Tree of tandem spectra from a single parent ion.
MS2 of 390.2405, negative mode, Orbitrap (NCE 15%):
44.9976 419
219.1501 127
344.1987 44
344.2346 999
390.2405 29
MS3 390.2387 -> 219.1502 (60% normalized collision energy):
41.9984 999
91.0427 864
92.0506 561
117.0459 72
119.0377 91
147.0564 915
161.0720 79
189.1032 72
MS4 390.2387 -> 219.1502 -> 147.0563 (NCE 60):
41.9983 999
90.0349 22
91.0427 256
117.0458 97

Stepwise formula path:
C21H32N3O4- -(C8H13NO3)-> C13H19N2O- -(C5H12)-> C8H7N2O-
ADDUCT: [M+HCOO]-
FORMULA: C20H31N3O2
SMILES: CCCN(CCC)C(=O)c1ccc(NC(=O)NC2CCCCC2)cc1
